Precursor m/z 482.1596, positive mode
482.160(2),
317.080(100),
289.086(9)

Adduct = [M+H]+
Neutral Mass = 481.1525
Formula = C29H23NO6
Class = Carboxylic acids and derivatives
Smiles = Cc1c(CC(=O)NC(Cc2ccccc2)C(=O)O)c(=O)oc2cc3occ(-c4ccccc4)c3cc12
Name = EiM07-29223
Instrument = Orbitrap ID-X
Collision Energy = 15% (normalized)
